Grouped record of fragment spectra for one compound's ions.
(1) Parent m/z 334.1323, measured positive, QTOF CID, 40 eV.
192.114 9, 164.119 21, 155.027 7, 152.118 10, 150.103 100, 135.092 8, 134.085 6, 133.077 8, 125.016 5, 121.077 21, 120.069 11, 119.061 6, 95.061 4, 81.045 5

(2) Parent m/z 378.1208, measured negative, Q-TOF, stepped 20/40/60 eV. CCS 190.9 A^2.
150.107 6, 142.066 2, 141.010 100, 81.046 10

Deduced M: 333.1250 from 334.1323 as [M+H]+, 333.1226 from 378.1208 as [M+HCOO]-.
formula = C17H20ClN3O2
fragments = from the [M+H]+ precursor, 192.114 C10H14N3O+, 152.118 C8H14N3+, 150.103 C8H12N3+, 121.077 C7H9N2+, 120.069 C7H8N2+
smiles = Cc1c(Cl)cccc1OCC(=O)N1CCCC(c2ccn[nH]2)C1
